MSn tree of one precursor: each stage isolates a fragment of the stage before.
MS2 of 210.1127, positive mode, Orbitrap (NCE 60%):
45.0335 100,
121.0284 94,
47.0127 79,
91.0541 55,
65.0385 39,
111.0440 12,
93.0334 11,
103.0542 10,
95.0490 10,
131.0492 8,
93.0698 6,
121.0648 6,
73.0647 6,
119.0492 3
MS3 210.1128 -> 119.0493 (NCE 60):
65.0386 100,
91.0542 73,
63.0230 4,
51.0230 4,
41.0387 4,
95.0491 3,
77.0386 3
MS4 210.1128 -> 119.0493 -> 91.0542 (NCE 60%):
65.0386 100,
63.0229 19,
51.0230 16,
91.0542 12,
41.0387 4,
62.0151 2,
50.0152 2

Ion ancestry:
C11H16NO3+ -(C3H9NO2)-> C8H7O+ -(CO)-> C7H7+
{"adduct": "[M+H]+", "formula": "C11H15NO3", "smiles": "CCOCCOc1ccccc1C(N)=O", "name": "Etosalamide"}
